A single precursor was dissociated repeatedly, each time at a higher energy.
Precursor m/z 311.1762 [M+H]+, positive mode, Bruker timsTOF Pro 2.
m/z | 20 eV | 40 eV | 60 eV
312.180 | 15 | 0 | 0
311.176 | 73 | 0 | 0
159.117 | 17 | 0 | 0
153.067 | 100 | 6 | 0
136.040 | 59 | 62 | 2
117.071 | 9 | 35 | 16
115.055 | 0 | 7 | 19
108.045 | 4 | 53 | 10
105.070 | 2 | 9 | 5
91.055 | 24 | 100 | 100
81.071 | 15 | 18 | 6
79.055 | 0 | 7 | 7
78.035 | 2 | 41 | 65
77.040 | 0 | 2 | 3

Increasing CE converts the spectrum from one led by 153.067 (C7H9N2O2+) to one led by 91.055 (C7H7+).
Fragments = 159.117 C12H15+; 153.067 C7H9N2O2+; 136.040 C7H6NO2+; 117.071 C9H9+; 115.055 C9H7+; 108.045 C6H6NO+; 91.055 C7H7+; 81.071 C6H9+
Formula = C19H22N2O2
Smiles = COc1cccnc1C(=O)NC(C)C1(c2ccccc2)CCC1
Name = 3-methoxy-N-[1-(1-phenylcyclobutyl)ethyl]pyridine-2-carboxamide
